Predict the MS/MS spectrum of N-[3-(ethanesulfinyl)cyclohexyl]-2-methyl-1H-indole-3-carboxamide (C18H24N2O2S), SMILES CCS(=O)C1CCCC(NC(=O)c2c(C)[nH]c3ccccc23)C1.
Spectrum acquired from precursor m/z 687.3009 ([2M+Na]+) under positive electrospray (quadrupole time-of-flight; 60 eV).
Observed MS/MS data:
strong (>30%): 277.1317
medium (5-30%): 327.1135 263.1163
